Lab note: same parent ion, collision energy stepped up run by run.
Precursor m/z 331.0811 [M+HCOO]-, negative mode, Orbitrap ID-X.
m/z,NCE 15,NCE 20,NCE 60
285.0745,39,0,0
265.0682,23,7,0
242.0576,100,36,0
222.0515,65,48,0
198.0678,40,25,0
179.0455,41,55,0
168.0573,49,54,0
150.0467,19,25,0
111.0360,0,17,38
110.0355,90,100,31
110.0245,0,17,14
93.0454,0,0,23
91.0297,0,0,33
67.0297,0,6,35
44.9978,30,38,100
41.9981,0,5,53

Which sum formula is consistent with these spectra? C9H11FN6O4. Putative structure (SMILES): n1(C2OC(CO)(N=[N+]=[N-])C(O)C2F)ccc(N)nc1=O. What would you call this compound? Azvudine.
